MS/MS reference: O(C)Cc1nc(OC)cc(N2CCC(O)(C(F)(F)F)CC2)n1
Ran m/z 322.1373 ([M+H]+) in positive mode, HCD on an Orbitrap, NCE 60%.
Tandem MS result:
>30%: m/z 56.0492 [C3H6N+], 82.0283, 150.0520 [C6H7F3N+], 168.0627 [C6H9F3NO+]
5-30%: m/z 93.0441 [C5H5N2+]
